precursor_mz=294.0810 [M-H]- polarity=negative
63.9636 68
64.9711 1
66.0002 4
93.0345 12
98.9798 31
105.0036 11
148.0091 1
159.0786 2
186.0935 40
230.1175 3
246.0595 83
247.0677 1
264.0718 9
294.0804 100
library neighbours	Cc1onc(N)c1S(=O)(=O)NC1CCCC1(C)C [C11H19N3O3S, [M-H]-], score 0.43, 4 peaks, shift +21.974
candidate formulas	C12H11F2N5O2 (+0.7 ppm), C14H17NO4S (+1.5 ppm), C9H15ClF5N3 (+2.7 ppm), C9H18ClN5O2S (+4.4 ppm); 38 CHNOPSFCl formulas within 10 ppm
formula	C14H17NO4S
fragments	246.0595 C13H12NO2S-; 186.0935 C12H12NO-; 98.9798 C3HNOS-; 93.0345 C6H5O-; 63.9636 O2S-
smiles	O=C(NC1CCCOc2ccccc21)C1CS(=O)(=O)C1
name	1,1-dioxo-N-(2,3,4,5-tetrahydro-1-benzoxepin-5-yl)-1lambda6-thietane-3-carboxamide
instrument	Bruker timsTOF Pro 2
collision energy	20/40/60 eV combined
ccs	168.3
